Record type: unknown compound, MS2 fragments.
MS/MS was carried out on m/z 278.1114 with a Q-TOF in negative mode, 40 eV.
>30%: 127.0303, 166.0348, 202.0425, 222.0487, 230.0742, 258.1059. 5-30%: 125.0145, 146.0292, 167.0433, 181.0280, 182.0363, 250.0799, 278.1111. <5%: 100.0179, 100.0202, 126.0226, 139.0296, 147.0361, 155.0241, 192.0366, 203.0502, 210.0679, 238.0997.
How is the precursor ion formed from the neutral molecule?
[M-H]-
What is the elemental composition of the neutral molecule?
C14H15F2N3O
What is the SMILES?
CCC1CCN1C(=O)c1ccc2[nH]c(C(F)F)nc2c1
